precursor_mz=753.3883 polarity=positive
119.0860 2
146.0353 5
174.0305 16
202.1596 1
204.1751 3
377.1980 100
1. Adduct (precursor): [2M+H]+
2. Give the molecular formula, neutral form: C22H24N4O2
3. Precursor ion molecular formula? C44H49N8O4+
4. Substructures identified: amide; benzene ring; pyridine; piperidine; pyrimidine
5. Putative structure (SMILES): Cc1ccc(CC2CCN(C(=O)c3cc4c(=O)[nH]cnc4cn3)CC2)cc1C
6. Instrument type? Bruker timsTOF Pro 2
7. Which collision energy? 60 eV
8. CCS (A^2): 264.9
